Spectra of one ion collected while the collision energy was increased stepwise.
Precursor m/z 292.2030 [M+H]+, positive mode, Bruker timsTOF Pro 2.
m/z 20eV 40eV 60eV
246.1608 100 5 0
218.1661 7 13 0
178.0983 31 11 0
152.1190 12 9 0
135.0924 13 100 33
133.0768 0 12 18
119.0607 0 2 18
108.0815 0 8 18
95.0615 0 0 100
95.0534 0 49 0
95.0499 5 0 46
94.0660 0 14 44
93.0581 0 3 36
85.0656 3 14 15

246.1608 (C14H20N3O+) is most intense at low collision energy but is overtaken by 95.0615 (C5H7N2+) at high collision energy.
Fragments	246.1608 C14H20N3O+, 218.1661 C13H20N3+, 178.0983 C9H12N3O+, 152.1190 C8H14N3+, 135.0924 C8H11N2+, 133.0768 C8H9N2+, 119.0607 C7H7N2+, 108.0815 C7H10N+
Formula	C16H25N3O2
Name	4-[1-(1-ethoxycyclopentanecarbonyl)pyrrolidin-3-yl]-1-methyl-1H-pyrazole
Smiles	CCOC1(C(=O)N2CCC(c3cnn(C)c3)C2)CCCC1
